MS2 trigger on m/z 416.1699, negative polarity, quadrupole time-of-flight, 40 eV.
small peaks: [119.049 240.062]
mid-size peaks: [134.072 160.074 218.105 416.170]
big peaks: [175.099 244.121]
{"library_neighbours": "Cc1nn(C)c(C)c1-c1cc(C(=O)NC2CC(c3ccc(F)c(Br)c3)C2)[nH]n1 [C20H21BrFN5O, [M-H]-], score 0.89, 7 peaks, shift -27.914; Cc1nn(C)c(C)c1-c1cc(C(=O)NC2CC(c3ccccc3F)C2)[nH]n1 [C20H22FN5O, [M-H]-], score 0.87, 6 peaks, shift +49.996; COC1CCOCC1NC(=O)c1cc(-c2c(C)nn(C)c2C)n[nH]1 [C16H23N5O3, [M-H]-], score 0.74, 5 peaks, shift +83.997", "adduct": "[M-H]-", "formula": "C21H22F3N5O", "fragments": "244.121 C12H14N5O-; 218.105 C10H12N5O-; 175.099 C9H11N4-", "rdbe": "12", "smiles": "Cc1nn(C)c(C)c1-c1cc(C(=O)NC2CC(c3cccc(C(F)(F)F)c3)C2)[nH]n1"}
